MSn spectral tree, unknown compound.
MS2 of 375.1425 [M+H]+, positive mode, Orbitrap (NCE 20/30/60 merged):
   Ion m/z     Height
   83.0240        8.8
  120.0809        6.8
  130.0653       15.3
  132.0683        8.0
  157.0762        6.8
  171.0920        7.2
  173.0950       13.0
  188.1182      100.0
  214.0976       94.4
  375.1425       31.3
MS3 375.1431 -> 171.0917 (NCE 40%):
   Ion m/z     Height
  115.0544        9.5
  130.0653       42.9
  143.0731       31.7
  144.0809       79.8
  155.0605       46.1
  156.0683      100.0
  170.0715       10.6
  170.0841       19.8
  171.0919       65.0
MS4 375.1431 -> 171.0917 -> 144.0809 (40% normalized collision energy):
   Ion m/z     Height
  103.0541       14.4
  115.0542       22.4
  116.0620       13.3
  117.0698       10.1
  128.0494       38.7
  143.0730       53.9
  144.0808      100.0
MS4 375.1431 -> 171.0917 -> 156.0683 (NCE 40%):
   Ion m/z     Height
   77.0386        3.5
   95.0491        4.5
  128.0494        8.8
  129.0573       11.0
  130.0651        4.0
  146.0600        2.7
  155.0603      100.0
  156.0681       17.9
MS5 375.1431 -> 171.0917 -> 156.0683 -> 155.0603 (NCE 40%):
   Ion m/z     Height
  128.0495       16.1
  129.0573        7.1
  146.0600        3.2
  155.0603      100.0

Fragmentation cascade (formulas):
C19H18F3N4O+ -(C8H7F3N2O)-> C11H11N2+ -(CHN)-> C10H10N+
C19H18F3N4O+ -(C8H7F3N2O)-> C11H11N2+ -(CH3)-> C10H8N2+ -(H)-> C10H7N2+
FORMULA: C19H17F3N4O
SMILES: c1ccc(-c2c(C)nn(C)c2NC(=O)NCc2cc(F)c(F)c(F)c2)cc1
